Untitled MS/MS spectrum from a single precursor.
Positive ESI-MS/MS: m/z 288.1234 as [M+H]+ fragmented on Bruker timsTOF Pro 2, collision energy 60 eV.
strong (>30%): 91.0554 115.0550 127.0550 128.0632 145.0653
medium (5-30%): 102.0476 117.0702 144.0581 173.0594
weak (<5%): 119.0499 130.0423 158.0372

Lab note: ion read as [M+H]+, so M = 288.1234 - 1.0073 = 287.1161 Da.
31 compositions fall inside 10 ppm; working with C16H17NO4 (+1.3 ppm; RDBE 9).
With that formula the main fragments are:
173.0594 C11H9O2+, loss of C5H9NO2
145.0653 C10H9O+, loss of C6H9NO3
144.0581 C10H8O+, loss of C6H10NO3
128.0632 C10H8+, loss of C6H10NO4
127.0550 C10H7+, loss of C6H11NO4
117.0702 C9H9+, loss of C7H9NO4
115.0550 C9H7+, loss of C7H11NO4
102.0476 C8H6+, loss of C8H12NO4
91.0554 C7H7+, loss of C9H11NO4; benzyl/tropylium
Cleaved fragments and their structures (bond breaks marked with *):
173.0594 *C(=O)C1=Cc2cc(C)ccc2OC1
145.0653 *C1=Cc2cc(C)ccc2OC1
144.0581 *C1=Cc2cc(C)ccc2OC1
91.0554 *c1ccc(C)cc1*
Everything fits 1-(6-methyl-2H-chromene-3-carbonyl)pyrrolidine-3-carboxylic acid, C16H17NO4, SMILES Cc1ccc2c(c1)C=C(C(=O)N1CCC(C(=O)O)C1)CO2.
